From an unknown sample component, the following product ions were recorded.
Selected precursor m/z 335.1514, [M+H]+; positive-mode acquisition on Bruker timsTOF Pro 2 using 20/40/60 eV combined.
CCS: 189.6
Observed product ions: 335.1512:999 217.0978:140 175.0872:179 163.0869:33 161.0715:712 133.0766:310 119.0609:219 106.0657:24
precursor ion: C19H19N4O2+
formula: C19H18N4O2
rdbe: 13
smiles: O=C(CCn1cnc2ccccc21)Nc1ccc2c(c1)CCC(=O)N2
